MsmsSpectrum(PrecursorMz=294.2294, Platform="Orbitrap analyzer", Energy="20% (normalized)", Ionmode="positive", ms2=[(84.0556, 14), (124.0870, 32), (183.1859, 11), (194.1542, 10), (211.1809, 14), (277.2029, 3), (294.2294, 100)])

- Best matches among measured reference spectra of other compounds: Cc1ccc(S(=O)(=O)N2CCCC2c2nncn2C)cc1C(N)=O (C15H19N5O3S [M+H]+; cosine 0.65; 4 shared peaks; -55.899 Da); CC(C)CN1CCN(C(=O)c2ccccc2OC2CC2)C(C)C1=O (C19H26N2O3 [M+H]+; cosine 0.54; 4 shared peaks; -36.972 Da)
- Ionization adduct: [M+H]+
- Chemical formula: C15H27N5O
- What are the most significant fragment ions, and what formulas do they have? 211.1809 C12H23N2O+, 194.1542 C12H20NO+, 183.1859 C11H23N2+, 124.0870 C6H10N3+, 84.0556 C3H6N3+
- Name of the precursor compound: 2-(3-amino-1H-pyrazol-1-yl)-2-methyl-N-{[(1r,4r)-4-(aminomethyl)cyclohexyl]methyl}propanamide
- Candidate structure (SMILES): CC(C)(C(=O)NCC1CCC(CN)CC1)n1ccc(N)n1
